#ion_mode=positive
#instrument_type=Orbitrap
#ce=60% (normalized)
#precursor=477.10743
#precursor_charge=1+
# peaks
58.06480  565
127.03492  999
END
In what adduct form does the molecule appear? [M+H]+. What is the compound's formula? C18H22F2N4O5S2. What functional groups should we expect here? alcohol, sulfonamide, thioether, benzene ring, pyrimidine, aryl fluoride. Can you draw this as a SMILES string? CC(Oc1cc(NS(=O)(=O)N2CCC2)nc(SCc2cccc(F)c2F)n1)C(O)CO.
